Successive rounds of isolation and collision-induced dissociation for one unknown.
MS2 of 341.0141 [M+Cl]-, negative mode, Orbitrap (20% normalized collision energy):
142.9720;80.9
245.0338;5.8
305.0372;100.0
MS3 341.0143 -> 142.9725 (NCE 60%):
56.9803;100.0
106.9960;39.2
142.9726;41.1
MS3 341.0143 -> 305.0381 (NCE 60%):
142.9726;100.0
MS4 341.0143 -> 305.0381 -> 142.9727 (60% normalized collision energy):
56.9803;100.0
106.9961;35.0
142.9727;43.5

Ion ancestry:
C12H11Cl2N6S- -(C6H7ClN6)-> C6H4ClS-
C12H11Cl2N6S- -(ClH)-> C12H10ClN6S- -(C6H6N6)-> C6H4ClS-
Formula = C12H11ClN6S
Smiles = Clc1ccc(SCCNc2ccc3nnnn3n2)cc1
